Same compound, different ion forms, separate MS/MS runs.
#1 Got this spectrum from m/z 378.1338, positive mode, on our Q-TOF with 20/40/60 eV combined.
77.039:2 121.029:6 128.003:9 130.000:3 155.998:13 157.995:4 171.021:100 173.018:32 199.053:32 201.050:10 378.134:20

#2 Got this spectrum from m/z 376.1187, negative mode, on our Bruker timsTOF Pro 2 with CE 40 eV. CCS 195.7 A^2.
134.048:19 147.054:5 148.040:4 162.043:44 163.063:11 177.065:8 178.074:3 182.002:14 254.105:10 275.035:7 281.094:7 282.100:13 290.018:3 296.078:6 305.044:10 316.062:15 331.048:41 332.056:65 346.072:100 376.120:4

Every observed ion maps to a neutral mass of 377.1265 from 378.1338 as [M+H]+; 377.1260 from 376.1187 as [M-H]-.
What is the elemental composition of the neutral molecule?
C17H20ClN5O3
Peak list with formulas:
from the [M+H]+ precursor, 199.053 C10H12ClO2+; 171.021 C8H8ClO2+; 121.029 C7H5O2+
Best-matching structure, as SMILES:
c12ncnn1c(NCc1cc(Cl)c(OCC)c(OC)c1)cc(COC)n2
